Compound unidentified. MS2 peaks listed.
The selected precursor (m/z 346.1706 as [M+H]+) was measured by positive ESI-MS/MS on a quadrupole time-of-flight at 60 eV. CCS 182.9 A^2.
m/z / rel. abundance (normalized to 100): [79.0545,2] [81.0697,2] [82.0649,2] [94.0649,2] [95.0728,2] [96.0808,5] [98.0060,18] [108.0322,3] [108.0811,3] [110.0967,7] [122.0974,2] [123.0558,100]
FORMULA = C17H23N5OS
SMILES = CCc1cc(C(=O)N(Cc2nccs2)C2CC23CCNCC3)n[nH]1
